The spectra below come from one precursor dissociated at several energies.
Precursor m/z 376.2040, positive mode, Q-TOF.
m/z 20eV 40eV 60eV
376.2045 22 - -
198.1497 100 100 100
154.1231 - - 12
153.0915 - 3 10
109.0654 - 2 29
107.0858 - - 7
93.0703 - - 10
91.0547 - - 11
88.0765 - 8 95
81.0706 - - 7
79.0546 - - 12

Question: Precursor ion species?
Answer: [M+H]+
Question: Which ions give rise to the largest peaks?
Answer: 198.1497 C11H20NO2+, 154.1231 C9H16NO+, 93.0703 C7H9+, 91.0547 C7H7+, 88.0765 C4H10NO+, 79.0546 C6H7+
Question: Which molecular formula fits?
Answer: C20H26FN3O3
Question: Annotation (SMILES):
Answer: C1CC2(CCO1)CCC(CO)N(Cc1nc(-c3ccc(F)c(C)c3)no1)C2
